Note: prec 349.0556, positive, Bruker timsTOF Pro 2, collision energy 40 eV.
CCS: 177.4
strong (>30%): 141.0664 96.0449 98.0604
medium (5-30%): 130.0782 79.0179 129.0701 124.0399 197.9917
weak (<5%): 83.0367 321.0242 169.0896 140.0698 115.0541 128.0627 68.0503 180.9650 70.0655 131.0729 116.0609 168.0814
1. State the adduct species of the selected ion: [M+H]+
2. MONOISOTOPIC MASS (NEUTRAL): 348.0473
3. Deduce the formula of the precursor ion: C16H18BrN2O2+
4. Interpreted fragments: 197.9917 C8H9BrN+; 141.0664 C6H9N2O2+; 130.0782 C10H10+; 129.0701 C10H9+; 124.0399 C6H6NO2+; 98.0604 C5H8NO+; 96.0449 C5H6NO+; 79.0179 C5H3O+
5. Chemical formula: C16H17BrN2O2
6. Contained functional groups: amide; benzene ring; aryl bromide
7. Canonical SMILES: CCc1ncoc1C(=O)NC1(c2ccccc2Br)CCC1
